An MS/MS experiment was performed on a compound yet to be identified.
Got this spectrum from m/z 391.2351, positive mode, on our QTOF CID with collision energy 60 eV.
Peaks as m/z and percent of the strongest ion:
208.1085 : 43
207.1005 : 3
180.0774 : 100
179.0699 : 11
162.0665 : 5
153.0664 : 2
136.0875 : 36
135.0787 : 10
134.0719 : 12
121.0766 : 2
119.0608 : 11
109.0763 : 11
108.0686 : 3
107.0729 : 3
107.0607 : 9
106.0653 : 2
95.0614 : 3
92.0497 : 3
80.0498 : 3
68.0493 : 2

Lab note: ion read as [M+H]+, so M = 391.2351 - 1.0073 = 390.2278 Da.
Formula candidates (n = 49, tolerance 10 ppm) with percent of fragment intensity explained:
C20H30N4O4 +2.9 ppm, 93%
C14H31N8O3P +5.5 ppm, 93%
C15H28F2N8O2 -6.4 ppm, 93%
C13H27FN10O3 +6.8 ppm, 93%
C16H32FN6O2P -7.7 ppm, 94%
Tie-break: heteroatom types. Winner C20H30N4O4 (+2.9 ppm, RDBE 8); runner-up C16H32FN6O2P needs more element kinds.
Fragment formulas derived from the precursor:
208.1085 C10H14N3O2+, loss of C10H17NO2
180.0774 C8H10N3O2+, loss of C12H21NO2
136.0875 C7H10N3+, loss of C13H21NO4
134.0719 C7H8N3+, loss of C13H23NO4
119.0608 C7H7N2+, loss of C13H24N2O4
109.0763 C6H9N2+, loss of C14H22N2O4
107.0607 C6H7N2+, loss of C14H24N2O4
Observed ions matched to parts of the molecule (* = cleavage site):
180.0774 *C(=O)N1CCc2nn(*)c(=O)cc2C1
Everything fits ethyl 2-[(cyclooctylcarbamoyl)methyl]-3-oxo-2H,3H,5H,6H,7H,8H-pyrido[4,3-c]pyridazine-6-carboxylate, C20H30N4O4, SMILES CCOC(=O)N1CCc2nn(CC(=O)NC3CCCCCCC3)c(=O)cc2C1.
